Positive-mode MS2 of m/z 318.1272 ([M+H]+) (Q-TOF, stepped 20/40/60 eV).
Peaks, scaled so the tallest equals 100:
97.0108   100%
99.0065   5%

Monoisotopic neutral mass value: 317.1198
Neutral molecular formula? C16H19N3O2S
What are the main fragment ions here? 97.0108 C5H5S+
Canonical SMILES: Cn1ccc(C(=O)N2CCN(Cc3cccs3)CC2)cc1=O
Compound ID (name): 1-methyl-4-{4-[(thiophen-2-yl)methyl]piperazine-1-carbonyl}-1,2-dihydropyridin-2-one
